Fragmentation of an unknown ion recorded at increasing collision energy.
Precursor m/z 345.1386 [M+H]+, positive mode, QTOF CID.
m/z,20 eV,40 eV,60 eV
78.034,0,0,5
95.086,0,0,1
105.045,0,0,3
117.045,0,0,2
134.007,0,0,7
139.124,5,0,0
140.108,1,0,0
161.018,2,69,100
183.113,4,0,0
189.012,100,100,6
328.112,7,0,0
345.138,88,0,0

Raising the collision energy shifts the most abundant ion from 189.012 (C9H5N2OS+) to 161.018 (C8H5N2S+).
FORMULA: C17H20N4O2S
SMILES: NC(=O)CCC1CCCN(C(=O)c2cnc(-c3ccccn3)s2)C1
